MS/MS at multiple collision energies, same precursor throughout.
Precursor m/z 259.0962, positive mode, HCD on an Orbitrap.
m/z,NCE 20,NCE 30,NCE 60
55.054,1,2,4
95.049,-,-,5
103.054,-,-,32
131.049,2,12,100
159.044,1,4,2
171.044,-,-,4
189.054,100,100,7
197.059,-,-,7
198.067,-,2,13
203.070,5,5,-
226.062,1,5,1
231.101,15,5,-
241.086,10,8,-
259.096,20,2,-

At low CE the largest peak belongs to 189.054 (C11H9O3+); by high CE, 131.049 (C9H7O+) is largest.
1. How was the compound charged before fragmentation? [M+H]+
2. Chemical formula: C15H14O4
3. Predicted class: Phenylpropanoids and polyketides > Coumarins and derivatives
4. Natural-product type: Shikimates and Phenylpropanoids / Coumarins / Simple coumarins
5. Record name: Murrayone
6. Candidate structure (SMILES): O(C)c1ccc2ccc(=O)oc2c1CC(=O)C(=C)C
